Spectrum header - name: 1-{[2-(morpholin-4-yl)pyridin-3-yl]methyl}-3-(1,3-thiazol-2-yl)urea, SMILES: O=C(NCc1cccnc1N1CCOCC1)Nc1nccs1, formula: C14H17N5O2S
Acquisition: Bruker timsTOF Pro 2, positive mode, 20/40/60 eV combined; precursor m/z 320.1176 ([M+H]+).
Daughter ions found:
#Product m/z,RelativeIntensity,assignment
220.1087,1.00,C11H14N3O2+
177.1027,0.52,C10H13N2O+
121.0762,0.19,C7H9N2+
133.0763,0.17,C8H9N2+
92.0494,0.17,C6H6N+
126.9963,0.14,C4H3N2OS+
149.0714,0.14,C8H9N2O+
101.0169,0.14,C3H5N2S+
149.1077,0.10,C9H13N2+
320.1173,0.06,C14H18N5O2S+
165.1027,0.04,C9H13N2O+
147.0919,0.04,C9H11N2+
85.0521,0.03,
159.0919,0.02,C10H11N2+
194.1291,0.02,C10H16N3O+
CCS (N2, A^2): 171.3
